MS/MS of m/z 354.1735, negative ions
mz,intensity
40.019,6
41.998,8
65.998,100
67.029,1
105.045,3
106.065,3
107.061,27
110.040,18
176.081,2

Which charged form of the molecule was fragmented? [M-H]-. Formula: C19H22FN5O. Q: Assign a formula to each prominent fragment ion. 41.998 CNO-; 40.019 C2H2N-. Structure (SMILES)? N#CC1C(=O)NC(N2CCN(c3ccccc3F)CC2)=NC12CCCC2. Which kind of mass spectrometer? Orbitrap ID-X. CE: NCE 60%.
